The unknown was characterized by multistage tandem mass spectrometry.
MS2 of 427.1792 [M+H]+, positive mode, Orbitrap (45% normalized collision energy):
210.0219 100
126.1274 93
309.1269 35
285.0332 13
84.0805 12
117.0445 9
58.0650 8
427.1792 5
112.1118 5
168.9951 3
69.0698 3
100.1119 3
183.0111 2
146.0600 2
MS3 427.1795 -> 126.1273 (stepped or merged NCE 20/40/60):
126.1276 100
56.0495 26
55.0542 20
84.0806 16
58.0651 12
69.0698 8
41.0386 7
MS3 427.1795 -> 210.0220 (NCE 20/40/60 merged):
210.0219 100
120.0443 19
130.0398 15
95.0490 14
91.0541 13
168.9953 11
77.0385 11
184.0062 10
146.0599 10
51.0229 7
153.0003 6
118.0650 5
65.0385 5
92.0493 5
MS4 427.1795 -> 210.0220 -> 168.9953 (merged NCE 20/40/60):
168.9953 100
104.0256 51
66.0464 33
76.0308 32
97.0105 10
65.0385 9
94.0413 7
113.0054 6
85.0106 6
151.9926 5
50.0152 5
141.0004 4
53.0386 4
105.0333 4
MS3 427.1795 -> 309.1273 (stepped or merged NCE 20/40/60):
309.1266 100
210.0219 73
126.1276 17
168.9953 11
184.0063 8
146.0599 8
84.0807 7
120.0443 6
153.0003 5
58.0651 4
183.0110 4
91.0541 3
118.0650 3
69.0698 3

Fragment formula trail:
C22H27N4O3S+ -(C14H11N3O3S)-> C8H16N+
{"formula": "C22H26N4O3S", "smiles": "CC1CCN(CCNS(=O)(=O)c2ccccc2-c2nc(-c3ccccc3)no2)CC1", "name": "N-[2-(4-METHYLPIPERIDIN-1-YL)ETHYL]-2-(3-PHENYL-1,2,4-OXADIAZOL-5-YL)BENZENE-1-SULFONAMIDE"}
